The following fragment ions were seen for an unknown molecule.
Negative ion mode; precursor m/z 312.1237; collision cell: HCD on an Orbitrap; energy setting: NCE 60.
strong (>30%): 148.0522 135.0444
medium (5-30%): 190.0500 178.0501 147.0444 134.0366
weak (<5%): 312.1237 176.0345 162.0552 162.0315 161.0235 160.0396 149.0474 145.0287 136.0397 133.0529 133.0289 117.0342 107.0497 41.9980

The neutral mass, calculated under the [M-H]- assumption, is 312.1237 + 1.0073 = 313.1310 Da.
19 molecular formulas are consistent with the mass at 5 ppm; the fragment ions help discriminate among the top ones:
C13H20ClN5O2 +1.4 ppm, 99%
C18H19NO4 -1.4 ppm, 100%
C12H20N5O3P +1.9 ppm, 100%
C11H16FN7O3 +3.5 ppm, 100%
Rather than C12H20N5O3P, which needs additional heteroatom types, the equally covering C18H19NO4 is selected (-1.4 ppm, RDBE 10).
Reading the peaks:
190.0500 C10H8NO3-, loss of C8H10O
178.0501 C9H8NO3-, loss of C9H10O
148.0522 C9H8O2-, loss of C9H10NO2
147.0444 C9H7O2-, loss of C9H11NO2
135.0444 C8H7O2-, loss of C10H11NO2
134.0366 C8H6O2-, loss of C10H12NO2
Suggested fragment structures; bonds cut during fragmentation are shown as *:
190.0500 *CNC(=O)C=Cc1ccc(O)c(O)c1
178.0501 *NC(=O)C=Cc1ccc(O)c(O)c1
135.0444 *C=Cc1ccc(O)c(O)c1
134.0366 *C=Cc1ccc(O)c(O)c1
What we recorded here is N-Caffeoyl O-methyltyramine, with formula C18H19NO4 and SMILES COc1ccc(CCNC(=O)C=Cc2ccc(O)c(O)c2)cc1.
Classification: Benzenoids / Phenols
